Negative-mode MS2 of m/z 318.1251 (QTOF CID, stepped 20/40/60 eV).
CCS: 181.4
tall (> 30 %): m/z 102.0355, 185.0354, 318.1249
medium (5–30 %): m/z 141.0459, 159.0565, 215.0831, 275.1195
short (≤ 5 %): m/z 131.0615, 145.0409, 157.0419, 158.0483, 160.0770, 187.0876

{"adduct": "[M-H]-", "neutral_mass": "319.1321", "formula": "C19H17N3O2", "groups": "amide, nitrile, benzene ring", "smiles": "N#Cc1ccc(C(=O)NCC(=O)NC2(c3ccccc3)CC2)cc1"}
